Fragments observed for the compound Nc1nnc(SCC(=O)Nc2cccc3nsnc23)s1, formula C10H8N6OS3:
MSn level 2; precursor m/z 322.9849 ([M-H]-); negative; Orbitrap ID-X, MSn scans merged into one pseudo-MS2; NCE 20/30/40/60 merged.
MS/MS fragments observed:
strong (>30%): 57.9756 166.9744 175.0084 264.0019
medium (5-30%): 66.0096 68.0015 72.9865 89.9477 97.9819 99.9976 113.9894 115.0085 116.0256 131.9697 143.0363 158.0472 171.9646 190.0194 248.9920 322.9846
